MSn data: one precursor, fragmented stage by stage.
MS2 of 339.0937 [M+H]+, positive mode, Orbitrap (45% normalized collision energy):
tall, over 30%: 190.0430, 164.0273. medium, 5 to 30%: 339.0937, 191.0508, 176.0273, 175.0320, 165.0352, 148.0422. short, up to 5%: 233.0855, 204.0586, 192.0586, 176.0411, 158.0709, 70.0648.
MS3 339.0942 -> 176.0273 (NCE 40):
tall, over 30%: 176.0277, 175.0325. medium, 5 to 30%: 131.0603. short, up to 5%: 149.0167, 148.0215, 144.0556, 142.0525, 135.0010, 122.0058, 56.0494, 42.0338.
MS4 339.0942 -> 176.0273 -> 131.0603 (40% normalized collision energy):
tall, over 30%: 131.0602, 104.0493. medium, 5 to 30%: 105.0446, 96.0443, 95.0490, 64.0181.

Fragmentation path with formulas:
C14H19N4O2S2+ -(C6H13NO2S)-> C8H6N3S+
{"formula": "C14H18N4O2S2", "smiles": "n1cnc(N2CC(CN(C)S(=O)(=O)C3CC3)C2)c2sccc12"}
